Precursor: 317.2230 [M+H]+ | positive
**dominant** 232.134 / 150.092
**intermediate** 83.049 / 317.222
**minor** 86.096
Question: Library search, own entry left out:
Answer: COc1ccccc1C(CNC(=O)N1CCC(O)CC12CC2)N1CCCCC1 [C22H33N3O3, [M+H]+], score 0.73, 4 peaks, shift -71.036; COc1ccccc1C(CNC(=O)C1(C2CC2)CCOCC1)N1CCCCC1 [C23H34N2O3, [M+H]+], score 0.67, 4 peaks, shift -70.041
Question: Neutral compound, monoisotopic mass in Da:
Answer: 316.2151
Question: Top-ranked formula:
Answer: C19H28N2O2
Question: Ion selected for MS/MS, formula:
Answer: C19H29N2O2+
Question: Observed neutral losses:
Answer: C5H11N (piperidine) to 232.134
Question: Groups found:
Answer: amide, methoxy, tertiary amine, benzene ring, piperidine
Question: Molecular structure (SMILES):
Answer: COc1ccc(C(CNC(=O)C2CC2C)N2CCCCC2)cc1
Question: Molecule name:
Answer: N-[2-(4-methoxyphenyl)-2-(piperidin-1-yl)ethyl]-2-methylcyclopropane-1-carboxamide
Question: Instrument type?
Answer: Bruker timsTOF Pro 2
Question: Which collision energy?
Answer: 20 eV
Question: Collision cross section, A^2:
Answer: 180.5
